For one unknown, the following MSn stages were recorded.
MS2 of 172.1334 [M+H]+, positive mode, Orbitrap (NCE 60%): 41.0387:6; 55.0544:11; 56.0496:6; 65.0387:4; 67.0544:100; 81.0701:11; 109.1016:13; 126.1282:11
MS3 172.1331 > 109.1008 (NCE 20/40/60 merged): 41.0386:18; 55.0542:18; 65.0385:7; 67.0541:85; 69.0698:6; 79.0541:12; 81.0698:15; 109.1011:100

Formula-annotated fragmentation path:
C9H18NO2+ -(CH5NO2)-> C8H13+
Q: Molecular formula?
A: C9H17NO2
Q: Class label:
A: Organic acids and derivatives / Carboxylic acids and derivatives
Q: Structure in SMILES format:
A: CCC1CCC(N)(C(=O)O)CC1
